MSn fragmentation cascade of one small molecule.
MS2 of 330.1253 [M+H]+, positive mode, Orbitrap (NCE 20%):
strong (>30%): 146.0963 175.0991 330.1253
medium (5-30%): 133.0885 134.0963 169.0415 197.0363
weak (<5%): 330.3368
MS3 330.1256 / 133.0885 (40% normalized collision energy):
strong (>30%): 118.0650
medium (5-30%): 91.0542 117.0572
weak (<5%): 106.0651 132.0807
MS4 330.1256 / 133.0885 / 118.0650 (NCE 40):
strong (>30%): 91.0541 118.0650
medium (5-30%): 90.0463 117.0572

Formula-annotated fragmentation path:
C19H21ClNO2+, minus C10H10ClO2 gives C9H11N+, minus CH3 gives C8H8N+
Question: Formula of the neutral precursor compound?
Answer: C19H20ClNO2
Question: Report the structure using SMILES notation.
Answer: Cc1cc(OCC(=O)N2c3ccccc3CC2C)cc(C)c1Cl
